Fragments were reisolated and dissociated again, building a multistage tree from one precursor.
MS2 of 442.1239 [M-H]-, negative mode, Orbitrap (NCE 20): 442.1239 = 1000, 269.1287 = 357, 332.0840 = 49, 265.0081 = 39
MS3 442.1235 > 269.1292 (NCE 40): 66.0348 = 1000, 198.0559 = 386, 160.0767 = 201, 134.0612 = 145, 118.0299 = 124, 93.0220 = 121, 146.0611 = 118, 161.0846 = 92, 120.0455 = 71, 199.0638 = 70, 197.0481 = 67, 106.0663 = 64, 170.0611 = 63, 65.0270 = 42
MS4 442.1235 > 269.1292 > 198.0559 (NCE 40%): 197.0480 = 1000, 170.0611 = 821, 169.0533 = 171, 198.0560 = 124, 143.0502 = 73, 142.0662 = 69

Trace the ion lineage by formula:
C22H21FN3O4S- -(C6H4FNO2S)-> C16H17N2O2-
Elemental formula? C22H22FN3O4S
Output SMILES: c1(OC)ccc(CN(C(=O)c2cc(S(=O)(=O)Nc3ccccc3F)c[nH]2)C2CC2)cc1
